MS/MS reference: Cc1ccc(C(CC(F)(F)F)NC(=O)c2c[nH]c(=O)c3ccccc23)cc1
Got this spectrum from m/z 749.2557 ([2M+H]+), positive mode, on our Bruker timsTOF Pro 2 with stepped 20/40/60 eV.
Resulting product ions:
Low, ≤ 5 %: [91.054 [C7H7+]]
Mid, 5–30 %: [189.066 [C10H9N2O2+] 187.073 [C10H10F3+]]
High, > 30 %: [375.132 [C20H18F3N2O2+]]
